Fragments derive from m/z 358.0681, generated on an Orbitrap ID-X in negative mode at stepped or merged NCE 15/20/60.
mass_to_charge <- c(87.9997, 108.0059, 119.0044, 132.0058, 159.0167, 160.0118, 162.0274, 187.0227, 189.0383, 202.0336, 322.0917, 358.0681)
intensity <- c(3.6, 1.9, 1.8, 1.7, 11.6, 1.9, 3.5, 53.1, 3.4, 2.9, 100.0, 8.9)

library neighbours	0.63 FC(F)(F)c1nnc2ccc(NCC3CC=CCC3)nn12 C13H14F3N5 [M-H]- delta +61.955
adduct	[M+Cl]-
formula	C14H12F3N5O
fragments	322.0917 C14H11F3N5O-, 189.0383 C6H4F3N4-, 187.0227 C6H2F3N4-
rdbe	10
smiles	OC(CNc1ccc2nnc(C(F)(F)F)n2n1)c1ccccc1
